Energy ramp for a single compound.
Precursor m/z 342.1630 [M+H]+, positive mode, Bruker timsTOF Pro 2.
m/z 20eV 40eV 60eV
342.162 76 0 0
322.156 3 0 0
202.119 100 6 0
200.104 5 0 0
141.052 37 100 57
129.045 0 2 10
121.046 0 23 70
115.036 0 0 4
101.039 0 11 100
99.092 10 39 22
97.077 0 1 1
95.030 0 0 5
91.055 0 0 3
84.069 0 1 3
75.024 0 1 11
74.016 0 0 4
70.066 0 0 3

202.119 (C8H16N3O3+) rules the low-energy spectrum, and 101.039 (C8H5+) rules the high-energy one.
Main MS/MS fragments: 202.119 C8H16N3O3+, 141.052 C8H7F2+, 101.039 C8H5+, 99.092 C5H11N2+
Candidate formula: C16H21F2N3O3
Structure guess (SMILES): CC(c1ccc(F)cc1F)N1CCN(CC(=O)NCC(=O)O)CC1
